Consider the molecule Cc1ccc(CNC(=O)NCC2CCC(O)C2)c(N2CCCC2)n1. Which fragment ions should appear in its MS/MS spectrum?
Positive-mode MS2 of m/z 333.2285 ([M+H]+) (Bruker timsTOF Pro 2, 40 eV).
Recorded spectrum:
- high [above 30% of base peak]: 175.1236 163.1235
- mid [5-30%]: 106.0659 218.1296
- low [below 5%]: 161.1079 173.1080
Ion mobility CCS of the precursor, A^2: 183.8
